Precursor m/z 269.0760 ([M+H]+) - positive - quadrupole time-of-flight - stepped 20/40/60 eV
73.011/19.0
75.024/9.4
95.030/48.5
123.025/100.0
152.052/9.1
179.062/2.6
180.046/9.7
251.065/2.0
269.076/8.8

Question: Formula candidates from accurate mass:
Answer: C12H13FN2O2S (+2.0 ppm), C9H14F2N2O3S (-2.2 ppm), C11H18ClFO2S (-4.8 ppm), C15H12N2OS (+6.3 ppm), C12H8N6O2 (-8.0 ppm); 31 CHNOPSFCl formulas within 10 ppm
Question: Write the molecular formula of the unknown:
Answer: C12H13FN2O2S
Question: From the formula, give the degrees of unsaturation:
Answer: 7
Question: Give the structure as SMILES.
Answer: O=C(CNC(=O)c1ccc(F)cc1)NC1CSC1
Question: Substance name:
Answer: 2-[(4-fluorophenyl)formamido]-N-(thietan-3-yl)acetamide
